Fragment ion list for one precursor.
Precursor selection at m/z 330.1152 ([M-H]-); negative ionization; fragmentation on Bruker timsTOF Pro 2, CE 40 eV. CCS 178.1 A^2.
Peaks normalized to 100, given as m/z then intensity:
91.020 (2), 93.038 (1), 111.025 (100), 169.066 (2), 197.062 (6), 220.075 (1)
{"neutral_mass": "331.1220", "precursor_ion": "C18H17FNO4-", "fragments": "197.062 C10H10FO3-, 111.025 C6H4FO-", "formula": "C18H18FNO4", "rdbe": "10", "groups": "carboxylic acid; tertiary amine; benzene ring; aryl fluoride", "smiles": "O=C(O)C1c2ccccc2OCCN1CCOc1ccccc1F"}
